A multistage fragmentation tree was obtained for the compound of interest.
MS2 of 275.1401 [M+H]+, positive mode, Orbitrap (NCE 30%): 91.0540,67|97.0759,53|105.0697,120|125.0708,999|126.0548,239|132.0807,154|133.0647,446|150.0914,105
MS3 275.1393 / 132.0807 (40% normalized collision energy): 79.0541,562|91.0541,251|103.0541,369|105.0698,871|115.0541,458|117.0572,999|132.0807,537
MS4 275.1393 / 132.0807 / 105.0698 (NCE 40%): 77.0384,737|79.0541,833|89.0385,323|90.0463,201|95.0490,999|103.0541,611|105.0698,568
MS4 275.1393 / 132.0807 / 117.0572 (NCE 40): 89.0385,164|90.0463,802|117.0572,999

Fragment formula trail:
C15H19N2O3+, minus C6H9NO3 gives C9H10N+, minus CHN gives C8H9+
C15H19N2O3+, minus C6H9NO3 gives C9H10N+, minus CH3 gives C8H7N+
1. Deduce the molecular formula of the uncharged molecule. C15H18N2O3
2. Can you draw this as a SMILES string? O=C(CC1CCNC1=O)NC1(c2ccccc2)COC1
